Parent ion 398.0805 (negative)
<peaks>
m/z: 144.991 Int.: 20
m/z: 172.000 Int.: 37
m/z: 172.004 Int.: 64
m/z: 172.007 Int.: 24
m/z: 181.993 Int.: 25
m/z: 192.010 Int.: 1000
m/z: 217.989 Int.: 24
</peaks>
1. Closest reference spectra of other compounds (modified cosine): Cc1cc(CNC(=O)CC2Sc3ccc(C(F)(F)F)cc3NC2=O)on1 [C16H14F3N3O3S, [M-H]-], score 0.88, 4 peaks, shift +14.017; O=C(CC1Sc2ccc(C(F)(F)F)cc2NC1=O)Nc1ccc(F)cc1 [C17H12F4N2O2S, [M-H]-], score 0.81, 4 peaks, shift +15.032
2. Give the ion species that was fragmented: [M-H]-
3. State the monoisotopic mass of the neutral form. 399.0864
4. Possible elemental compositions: C17H16F3N3O3S (+3.3 ppm), C10H24F2N3O5PS2 (+3.7 ppm), C12H19F2N5O4S2 (+7.8 ppm), C15H10FN9O4 (+9.5 ppm); 189 CHNOPSFCl formulas within 10 ppm
5. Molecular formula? C17H16F3N3O3S
6. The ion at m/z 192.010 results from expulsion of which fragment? C10H10N2O3
7. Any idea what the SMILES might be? c1c(C(F)(F)F)ccc2c1NC(=O)C(CC(=O)NCc1c(C)noc1C)S2
8. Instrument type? Bruker timsTOF Pro 2
9. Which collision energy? 40 eV
10. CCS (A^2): 195.4
